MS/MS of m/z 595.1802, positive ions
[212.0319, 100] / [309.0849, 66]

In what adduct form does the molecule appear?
[2M+Na]+
What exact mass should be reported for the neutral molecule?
286.0954
Which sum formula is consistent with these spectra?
C15H14N2O4
Label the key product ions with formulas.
309.0849 C15H14N2NaO4+
Which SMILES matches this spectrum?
O=C(O)CN(C(=O)c1coc(-c2ccccc2)n1)C1CC1
Which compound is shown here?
2-[N-cyclopropyl-1-(2-phenyl-1,3-oxazol-4-yl)formamido]acetic acid
Instrument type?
Bruker timsTOF Pro 2
CE:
40 eV
Collision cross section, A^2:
230.5
